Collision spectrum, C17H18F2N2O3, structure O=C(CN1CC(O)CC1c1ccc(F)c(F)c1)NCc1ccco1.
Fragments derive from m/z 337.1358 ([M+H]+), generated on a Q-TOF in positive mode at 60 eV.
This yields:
#peak_mz,Rel. Int.
81.034,100
91.055,6
101.020,3
107.030,2
115.055,3
127.036,90
133.045,2
145.045,11
147.061,4
151.035,5
152.043,4
153.050,2
164.044,9
165.051,13
167.067,5
177.052,3
179.055,3
192.062,2
